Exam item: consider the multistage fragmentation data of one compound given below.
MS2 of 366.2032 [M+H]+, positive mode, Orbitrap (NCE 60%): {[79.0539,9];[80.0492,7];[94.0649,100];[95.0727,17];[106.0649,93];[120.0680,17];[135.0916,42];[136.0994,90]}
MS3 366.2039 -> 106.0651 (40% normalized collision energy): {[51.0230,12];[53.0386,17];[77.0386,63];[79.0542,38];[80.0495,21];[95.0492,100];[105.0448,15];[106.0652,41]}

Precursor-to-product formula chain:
C19H24N7O+ -(C12H16N6O)-> C7H8N+
FORMULA	C19H23N7O
SMILES	Cc1nnnn1C(Cc1ccccc1)C(=O)NCc1cccc(N(C)C)n1
